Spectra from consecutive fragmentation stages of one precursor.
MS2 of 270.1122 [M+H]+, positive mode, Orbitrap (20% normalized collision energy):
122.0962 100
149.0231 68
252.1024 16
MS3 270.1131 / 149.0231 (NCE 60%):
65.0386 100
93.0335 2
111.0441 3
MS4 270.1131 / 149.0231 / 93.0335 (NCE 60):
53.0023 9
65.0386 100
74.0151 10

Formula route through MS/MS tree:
C16H16NO3+, minus C8H11N gives C8H5O3+, minus C2O2 gives C6H5O+
Best-fit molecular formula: C16H15NO3. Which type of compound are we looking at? Benzene and substituted derivatives / Anilides. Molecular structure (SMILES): Cc1cccc(C)c1NC(=O)c1ccccc1C(=O)O. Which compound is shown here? Ftaxilide.
